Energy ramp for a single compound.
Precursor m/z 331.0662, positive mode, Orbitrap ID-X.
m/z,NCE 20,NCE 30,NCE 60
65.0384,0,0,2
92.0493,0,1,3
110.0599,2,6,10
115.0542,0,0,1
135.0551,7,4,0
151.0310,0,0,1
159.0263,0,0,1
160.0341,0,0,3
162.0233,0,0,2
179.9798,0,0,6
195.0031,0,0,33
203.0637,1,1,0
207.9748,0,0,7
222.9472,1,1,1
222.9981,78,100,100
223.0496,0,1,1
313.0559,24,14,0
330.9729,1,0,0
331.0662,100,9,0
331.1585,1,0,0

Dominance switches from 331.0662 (C17H16ClN2OS+) to 222.9981 (C11H8ClOS+) across the collision energy range.
Which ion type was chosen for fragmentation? [M+H]+. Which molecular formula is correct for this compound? C17H15ClN2OS. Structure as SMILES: CCc1ccc2c(Cl)c(C(=O)NCc3ccccn3)sc2c1. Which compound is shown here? 3-chloro-6-ethyl-N-(pyridin-2-ylmethyl)-1-benzothiophene-2-carboxamide.
